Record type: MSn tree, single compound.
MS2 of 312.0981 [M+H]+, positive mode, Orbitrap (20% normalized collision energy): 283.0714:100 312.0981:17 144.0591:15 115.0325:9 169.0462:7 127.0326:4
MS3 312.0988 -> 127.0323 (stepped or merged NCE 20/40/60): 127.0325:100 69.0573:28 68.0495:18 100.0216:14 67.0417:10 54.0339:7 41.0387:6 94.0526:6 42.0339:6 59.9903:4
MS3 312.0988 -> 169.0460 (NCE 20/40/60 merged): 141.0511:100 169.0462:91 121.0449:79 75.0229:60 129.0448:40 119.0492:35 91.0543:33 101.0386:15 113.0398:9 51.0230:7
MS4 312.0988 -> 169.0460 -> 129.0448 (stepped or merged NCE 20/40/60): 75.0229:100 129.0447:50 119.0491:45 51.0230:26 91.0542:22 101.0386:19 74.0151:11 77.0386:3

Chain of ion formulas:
C14H16F2N3OS+ -(C9H9F2NO)-> C5H7N2S+
C14H16F2N3OS+ -(C5H9N3S)-> C9H7F2O+
{"formula": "C14H15F2N3OS", "name": "Etamicastat", "smiles": "NCCc1c[nH]c(=S)n1C1COc2c(F)cc(F)cc2C1"}
